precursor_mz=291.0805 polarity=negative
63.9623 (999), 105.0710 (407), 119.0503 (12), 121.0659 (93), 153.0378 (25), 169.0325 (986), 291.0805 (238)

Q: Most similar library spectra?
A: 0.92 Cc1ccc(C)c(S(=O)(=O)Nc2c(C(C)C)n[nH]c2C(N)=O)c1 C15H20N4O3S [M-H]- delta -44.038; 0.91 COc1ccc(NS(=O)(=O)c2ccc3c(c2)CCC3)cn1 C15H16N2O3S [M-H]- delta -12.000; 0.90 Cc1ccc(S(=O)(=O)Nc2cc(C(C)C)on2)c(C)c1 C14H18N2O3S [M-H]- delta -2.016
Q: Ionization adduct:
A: [M-H]-
Q: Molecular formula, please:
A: C14H16N2O3S
Q: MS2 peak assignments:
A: 169.0325 C8H9O2S-, 105.0710 C8H9-, 63.9623 O2S-
Q: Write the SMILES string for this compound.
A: C1(c2conc2NS(=O)(=O)c2ccc(C)c(C)c2)CC1
Q: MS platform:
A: Orbitrap ID-X, MSn scans merged into one pseudo-MS2
Q: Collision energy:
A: merged NCE 20/30/40/60
